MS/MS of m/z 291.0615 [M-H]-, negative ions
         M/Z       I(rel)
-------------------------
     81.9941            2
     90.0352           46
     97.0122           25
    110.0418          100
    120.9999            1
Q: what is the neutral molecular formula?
C14H13FN2O2S
Annotate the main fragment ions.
110.0418 C6H5FN-; 97.0122 C5H5S-; 90.0352 C6H4N-
Q: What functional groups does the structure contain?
amide; benzene ring; thiophene; aryl fluoride
Connectivity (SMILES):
Cc1ccc(C(=O)NCC(=O)Nc2cccc(F)c2)s1
Instrument:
Bruker timsTOF Pro 2
CE:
60 eV
CCS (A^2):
169.8
